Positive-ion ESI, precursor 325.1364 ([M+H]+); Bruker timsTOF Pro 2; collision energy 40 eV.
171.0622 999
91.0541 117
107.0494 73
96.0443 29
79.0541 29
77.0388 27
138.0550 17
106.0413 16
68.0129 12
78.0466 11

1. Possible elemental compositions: C16H18F2N2O3 (+1.8 ppm), C14H15F3N6 (-5.9 ppm), C14H17F5N2O (+9.3 ppm); 48 CHNOPSFCl formulas within 10 ppm
2. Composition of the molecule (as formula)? C16H18F2N2O3
3. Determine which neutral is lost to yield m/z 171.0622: C7H10N2O2
4. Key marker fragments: 91.0541 = benzyl/tropylium; 77.0388 = phenyl
5. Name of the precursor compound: N-{[3-(2,2-difluoroethoxy)phenyl]methyl}-3-ethyl-5-methyl-1,2-oxazole-4-carboxamide
6. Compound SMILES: CCc1noc(C)c1C(=O)NCc1cccc(OCC(F)F)c1
